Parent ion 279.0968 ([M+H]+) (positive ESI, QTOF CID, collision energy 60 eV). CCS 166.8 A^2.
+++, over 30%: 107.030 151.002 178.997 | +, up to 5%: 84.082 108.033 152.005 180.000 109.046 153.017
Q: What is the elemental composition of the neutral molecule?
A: C14H15FN2OS
Q: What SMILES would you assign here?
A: NCC1CCCN1C(=O)c1cc2cc(F)ccc2s1
